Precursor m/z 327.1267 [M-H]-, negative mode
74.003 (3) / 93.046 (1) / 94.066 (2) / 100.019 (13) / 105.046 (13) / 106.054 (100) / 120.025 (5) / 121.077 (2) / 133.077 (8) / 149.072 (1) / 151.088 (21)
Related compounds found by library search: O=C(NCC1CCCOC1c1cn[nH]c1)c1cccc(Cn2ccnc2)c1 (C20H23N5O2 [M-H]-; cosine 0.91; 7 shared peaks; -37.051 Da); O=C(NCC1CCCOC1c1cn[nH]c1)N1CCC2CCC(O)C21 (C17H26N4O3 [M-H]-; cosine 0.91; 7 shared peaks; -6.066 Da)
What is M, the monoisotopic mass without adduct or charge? 328.1336
Anyone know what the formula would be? C17H17FN4O2
Enter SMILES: N#Cc1cc(C(=O)NCC2CCCOC2c2cn[nH]c2)ccc1F
Instrument: Bruker timsTOF Pro 2
Energy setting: 60 eV
Collision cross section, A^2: 176.0
